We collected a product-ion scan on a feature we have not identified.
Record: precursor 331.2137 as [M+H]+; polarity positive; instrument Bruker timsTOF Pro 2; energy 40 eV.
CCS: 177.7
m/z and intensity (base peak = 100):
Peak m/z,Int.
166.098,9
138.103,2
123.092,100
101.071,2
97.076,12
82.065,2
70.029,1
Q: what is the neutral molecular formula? C18H26N4O2
What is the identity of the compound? 3-[1-(1,3-dimethyl-1H-pyrazol-4-yl)ethyl]-1-[2-(3-methylphenoxy)propyl]urea
Tentative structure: Cc1cccc(OC(C)CNC(=O)NC(C)c2cn(C)nc2C)c1
